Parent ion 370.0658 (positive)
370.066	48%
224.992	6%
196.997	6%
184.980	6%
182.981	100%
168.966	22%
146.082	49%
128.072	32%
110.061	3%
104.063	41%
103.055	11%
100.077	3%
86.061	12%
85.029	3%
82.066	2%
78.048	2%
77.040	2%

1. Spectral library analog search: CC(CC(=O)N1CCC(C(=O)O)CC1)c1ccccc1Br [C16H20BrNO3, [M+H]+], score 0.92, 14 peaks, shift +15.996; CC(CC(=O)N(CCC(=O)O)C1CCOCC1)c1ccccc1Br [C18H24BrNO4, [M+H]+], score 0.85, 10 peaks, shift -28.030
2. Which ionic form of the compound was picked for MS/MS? [M+H]+
3. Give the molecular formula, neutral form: C16H20BrNO4
4. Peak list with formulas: 182.981 C8H8Br+; 168.966 C7H6Br+; 146.082 C6H12NO3+; 128.072 C6H10NO2+; 104.063 C8H8+
5. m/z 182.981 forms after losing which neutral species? C8H13NO4
6. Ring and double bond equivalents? 7
7. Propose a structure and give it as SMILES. c1ccc(Br)c(C(C)CC(=O)N2CCOC(CC(=O)O)C2)c1
8. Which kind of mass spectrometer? Bruker timsTOF Pro 2
9. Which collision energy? stepped 20/40/60 eV
10. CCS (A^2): 171.2
